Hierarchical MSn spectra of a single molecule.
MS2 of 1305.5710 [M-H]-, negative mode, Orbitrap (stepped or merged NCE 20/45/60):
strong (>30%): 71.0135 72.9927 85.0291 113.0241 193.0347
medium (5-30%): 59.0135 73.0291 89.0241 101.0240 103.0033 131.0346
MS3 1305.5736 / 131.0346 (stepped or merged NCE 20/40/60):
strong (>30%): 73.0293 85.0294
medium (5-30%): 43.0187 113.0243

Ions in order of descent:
C61H93O30-, minus C56H86O26 gives C5H7O4-
- Molecular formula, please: C61H94O30
- Chemical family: Lipids and lipid-like molecules > Prenol lipids > Terpene glycosides
- Best-matching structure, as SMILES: OC1C(OC2C(O)CC3(C)C(CCC4(C)C3CC=C3C5CC(C)(C)CCC5(C(=O)OC5OC(C)C(OC(C)=O)C(OC6OCC(O)(CO)C6O)C5OC5OC(C)C(O)C(OC6OC(CO)C(O)C(O)C6O)C5O)CCC34C)C2(C)C(=O)O)OC(C(=O)O)C(O)C1O
- What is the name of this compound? Herniariasaponin 7
